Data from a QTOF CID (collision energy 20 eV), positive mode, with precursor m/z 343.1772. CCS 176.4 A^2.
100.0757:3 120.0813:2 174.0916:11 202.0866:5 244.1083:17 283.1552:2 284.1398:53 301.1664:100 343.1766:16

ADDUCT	[M+H]+
CANDIDATE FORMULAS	C11H28ClN6O2P (-0.2 ppm), C18H22N4O3 (+2.1 ppm), C18H30O2S2 (+3.5 ppm), C13H31ClN4S2 (+6.0 ppm), C18H25ClF2N2 (+7.3 ppm); 47 CHNOPSFCl formulas within 10 ppm
FORMULA	C18H22N4O3
FRAGMENTS	301.1664 C16H21N4O2+; 284.1398 C16H18N3O2+; 244.1083 C13H14N3O2+; 174.0916 C11H12NO+
RDBE	10
SMILES	CC(=O)NC(C)(C)c1noc(C2CC(=O)N(c3ccc(C)cc3)C2)n1
